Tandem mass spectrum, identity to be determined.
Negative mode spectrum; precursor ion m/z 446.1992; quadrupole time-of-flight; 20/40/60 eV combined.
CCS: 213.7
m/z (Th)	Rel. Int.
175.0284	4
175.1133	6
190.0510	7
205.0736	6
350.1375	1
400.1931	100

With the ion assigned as [M+HCOO]-, the free molecule has mass 446.1992 - 44.9982 = 401.2010.
Accurate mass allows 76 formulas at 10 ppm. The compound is C23H28FNO4 (+1.9 ppm, 10 rings plus double bonds).
Fragment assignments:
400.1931 C23H27FNO4-, loss of formic acid from the adduct (CH2O2)
190.0510 C10H8NO3-, loss of C14H21FO3
175.1133 C12H15O-, loss of C12H14FNO5
Identified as N-[1-(2-fluoro-4,5-dimethoxyphenyl)ethyl]-4-(4-methylphenyl)oxane-4-carboxamide (C23H28FNO4); SMILES: COc1cc(F)c(C(C)NC(=O)C2(c3ccc(C)cc3)CCOCC2)cc1OC
